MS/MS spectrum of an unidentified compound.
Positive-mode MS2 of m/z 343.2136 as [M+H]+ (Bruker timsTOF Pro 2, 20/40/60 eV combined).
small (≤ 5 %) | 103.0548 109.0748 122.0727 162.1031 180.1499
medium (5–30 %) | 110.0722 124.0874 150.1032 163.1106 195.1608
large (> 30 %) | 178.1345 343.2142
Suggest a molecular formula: C19H26N4O2. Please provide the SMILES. Cc1cc(N2CCCC(NC(=O)C(O)Cc3ccccc3)C2)n(C)n1.
